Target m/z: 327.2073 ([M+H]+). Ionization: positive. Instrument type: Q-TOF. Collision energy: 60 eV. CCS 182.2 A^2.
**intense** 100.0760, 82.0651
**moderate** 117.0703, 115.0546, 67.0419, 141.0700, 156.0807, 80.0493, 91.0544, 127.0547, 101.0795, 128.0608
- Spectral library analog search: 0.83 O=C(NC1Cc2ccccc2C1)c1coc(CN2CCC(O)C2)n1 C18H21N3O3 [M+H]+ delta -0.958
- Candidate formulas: C11H28FN6O2P (+1.5 ppm), C20H26N2O2 (+1.8 ppm), C10H24F2N8O2 (+3.1 ppm), C19H31ClO2 (-3.8 ppm), C14H31ClN2O4 (+8.5 ppm); 26 CHNOPSFCl formulas within 10 ppm
- Formula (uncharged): C20H26N2O2
- What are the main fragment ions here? 117.0703 C9H9+; 115.0546 C9H7+; 100.0760 C5H10NO+; 82.0651 C5H8N+; 67.0419 C4H5N+
- Which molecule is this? rac-(2R,3aR,7aR)-N-[(cyclopent-1-en-1-yl)methyl]-2-phenyl-octahydrofuro[3,2-b]pyridine-4-carboxamide
- Annotated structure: O=C(NCC1=CCCC1)N1CCCC2OC(c3ccccc3)CC21
